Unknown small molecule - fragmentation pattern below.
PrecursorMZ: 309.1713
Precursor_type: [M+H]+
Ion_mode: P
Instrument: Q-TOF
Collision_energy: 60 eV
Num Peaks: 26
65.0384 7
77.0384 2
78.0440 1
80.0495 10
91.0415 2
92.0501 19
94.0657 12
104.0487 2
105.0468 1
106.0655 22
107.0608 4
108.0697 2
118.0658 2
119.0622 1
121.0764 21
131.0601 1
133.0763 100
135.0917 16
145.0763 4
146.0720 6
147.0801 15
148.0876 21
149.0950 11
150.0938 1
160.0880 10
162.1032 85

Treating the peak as [M+H]+ leaves a neutral of 309.1713 - 1.0073 = 308.1640 Da.
formula_candidates=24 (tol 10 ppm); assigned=C18H20N4O; error=+1.0 ppm; rdbe=11
Breaking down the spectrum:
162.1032 C9H12N3+, loss of C9H9NO
148.0876 C8H10N3+, loss of C10H11NO
133.0763 C8H9N2+, loss of C10H12N2O
121.0764 C7H9N2+, loss of C11H12N2O
106.0655 C7H8N+, loss of C11H13N3O
The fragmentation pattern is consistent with N1(CC(=O)N2CCc3ccccc32)CCc2cnc(C)nc2C1, formula C18H20N4O.
